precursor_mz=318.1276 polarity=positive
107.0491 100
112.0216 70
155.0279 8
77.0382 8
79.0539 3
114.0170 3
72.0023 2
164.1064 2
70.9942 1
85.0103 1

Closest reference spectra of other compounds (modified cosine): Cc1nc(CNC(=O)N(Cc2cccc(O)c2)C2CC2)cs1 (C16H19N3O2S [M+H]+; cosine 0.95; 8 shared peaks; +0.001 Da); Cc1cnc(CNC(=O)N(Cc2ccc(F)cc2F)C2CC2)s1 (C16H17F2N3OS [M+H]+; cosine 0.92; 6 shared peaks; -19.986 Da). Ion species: [M+H]+. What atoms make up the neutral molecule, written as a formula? C16H19N3O2S. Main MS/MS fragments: 155.0279 C6H7N2OS+, 112.0216 C5H6NS+, 107.0491 C7H7O+. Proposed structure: Cc1csc(CNC(=O)N(Cc2cccc(O)c2)C2CC2)n1. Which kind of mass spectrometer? Bruker timsTOF Pro 2. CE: 40 eV. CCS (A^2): 173.2.
